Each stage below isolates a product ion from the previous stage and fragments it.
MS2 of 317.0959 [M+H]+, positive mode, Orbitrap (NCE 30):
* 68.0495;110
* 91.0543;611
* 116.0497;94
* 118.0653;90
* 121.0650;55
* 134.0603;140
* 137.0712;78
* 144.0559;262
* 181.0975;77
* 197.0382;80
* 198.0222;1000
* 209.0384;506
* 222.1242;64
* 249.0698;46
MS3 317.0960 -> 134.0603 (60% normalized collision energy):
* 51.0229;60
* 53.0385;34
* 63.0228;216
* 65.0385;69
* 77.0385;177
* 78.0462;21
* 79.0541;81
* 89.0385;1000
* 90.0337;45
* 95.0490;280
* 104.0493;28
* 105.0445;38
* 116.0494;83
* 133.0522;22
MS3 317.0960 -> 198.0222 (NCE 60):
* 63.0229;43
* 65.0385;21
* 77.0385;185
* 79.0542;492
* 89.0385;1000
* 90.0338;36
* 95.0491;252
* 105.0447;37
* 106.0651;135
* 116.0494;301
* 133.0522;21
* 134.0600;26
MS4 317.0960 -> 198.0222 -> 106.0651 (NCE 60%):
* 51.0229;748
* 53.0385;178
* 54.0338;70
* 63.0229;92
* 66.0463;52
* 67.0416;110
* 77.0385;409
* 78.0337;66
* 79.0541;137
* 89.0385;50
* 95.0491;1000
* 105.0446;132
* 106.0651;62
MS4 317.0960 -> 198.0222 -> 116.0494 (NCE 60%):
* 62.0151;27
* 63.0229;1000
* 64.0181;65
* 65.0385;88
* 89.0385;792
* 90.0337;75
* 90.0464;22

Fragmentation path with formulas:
C16H17N2O3S+ -(C8H9NO2S)-> C8H8NO+
C16H17N2O3S+ -(C8H9N)-> C8H8NO3S+ -(CO3S)-> C7H8N+
C16H17N2O3S+ -(C8H9N)-> C8H8NO3S+ -(H2O3S)-> C8H6N+
Formula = C16H16N2O3S
Smiles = Cc1cccc(S(=O)(=O)N2CC3C4C=CC(O4)C3C2)c1C#N
